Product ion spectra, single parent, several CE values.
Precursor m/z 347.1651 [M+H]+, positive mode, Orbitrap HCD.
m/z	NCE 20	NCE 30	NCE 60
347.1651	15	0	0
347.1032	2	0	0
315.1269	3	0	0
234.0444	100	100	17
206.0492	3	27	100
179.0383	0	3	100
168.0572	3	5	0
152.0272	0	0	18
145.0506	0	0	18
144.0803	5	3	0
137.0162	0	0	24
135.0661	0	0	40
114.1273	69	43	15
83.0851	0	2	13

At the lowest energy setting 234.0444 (C9H8N5OS+) is the base peak; at the highest, 206.0492 (C8H8N5S+) is.
{"formula": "C16H22N6OS", "smiles": "CN(C1CCCCC1)C(c1cnn(C)c1)c1sc2ncnn2c1O"}
